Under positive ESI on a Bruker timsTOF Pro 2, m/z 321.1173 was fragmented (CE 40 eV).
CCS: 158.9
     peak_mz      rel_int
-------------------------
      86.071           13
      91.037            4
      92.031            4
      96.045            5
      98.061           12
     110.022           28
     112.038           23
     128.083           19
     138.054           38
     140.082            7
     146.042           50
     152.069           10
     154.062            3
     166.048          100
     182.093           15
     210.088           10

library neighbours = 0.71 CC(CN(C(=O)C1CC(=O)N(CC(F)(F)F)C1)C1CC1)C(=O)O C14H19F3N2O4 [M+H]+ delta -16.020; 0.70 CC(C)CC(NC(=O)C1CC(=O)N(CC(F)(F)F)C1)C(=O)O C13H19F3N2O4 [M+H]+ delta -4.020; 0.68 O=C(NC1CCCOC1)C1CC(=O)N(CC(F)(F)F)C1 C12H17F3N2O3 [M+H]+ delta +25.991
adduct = [M+H]+
formula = C12H15F3N4O3
fragments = 182.093 C8H12N3O2+; 166.048 C6H7F3NO+; 146.042 C6H6F2NO+; 138.054 C5H7F3N+; 128.083 C5H10N3O+; 112.038 C3H5F3N+; 110.022 C3H3F3N+; 86.071 C3H8N3+
rdbe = 6
smiles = Cc1nc(CN(C)C(=O)C2CC(=O)N(CC(F)(F)F)C2)no1
